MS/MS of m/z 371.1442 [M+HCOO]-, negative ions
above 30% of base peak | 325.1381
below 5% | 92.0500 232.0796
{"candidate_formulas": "C19H22N2OS (+2.2 ppm), C10H23ClN6O4 (-2.9 ppm), C18H27ClOS (-3.4 ppm), C11H26N4O3S2 (+4.2 ppm); 20 CHNOPSFCl formulas within 5 ppm", "formula": "C19H22N2OS", "groups": "aniline nitrogen, benzene ring", "smiles": "S=C(NCC1(c2ccccc2)CCOCC1)Nc1ccccc1", "instrument": "Orbitrap ID-X", "collision_energy": "NCE 20"}
